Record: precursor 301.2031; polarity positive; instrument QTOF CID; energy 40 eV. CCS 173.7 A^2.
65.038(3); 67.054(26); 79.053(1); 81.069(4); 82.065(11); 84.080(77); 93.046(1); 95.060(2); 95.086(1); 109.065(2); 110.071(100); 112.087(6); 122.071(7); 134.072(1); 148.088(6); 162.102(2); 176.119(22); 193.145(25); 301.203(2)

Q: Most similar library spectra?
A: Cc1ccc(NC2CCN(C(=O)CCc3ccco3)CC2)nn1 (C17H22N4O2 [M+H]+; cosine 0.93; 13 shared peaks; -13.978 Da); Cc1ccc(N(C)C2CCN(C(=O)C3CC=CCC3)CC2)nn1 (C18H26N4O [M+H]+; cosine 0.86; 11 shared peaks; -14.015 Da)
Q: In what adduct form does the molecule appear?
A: [M+H]+
Q: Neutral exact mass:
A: 300.1950
Q: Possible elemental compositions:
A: C17H24N4O (+2.7 ppm), C15H29N2O2P (-2.8 ppm), C11H26F2N4O3 (-4.9 ppm), C12H24F4N4 (+7.0 ppm), C16H28O5 (+7.2 ppm); 11 CHNOPSFCl formulas within 10 ppm
Q: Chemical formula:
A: C17H24N4O
Q: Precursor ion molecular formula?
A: C17H25N4O+
Q: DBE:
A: 8
Q: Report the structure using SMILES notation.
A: C1CN(C(=O)CC2C=CCC2)CCC1Nc1ccc(C)nn1
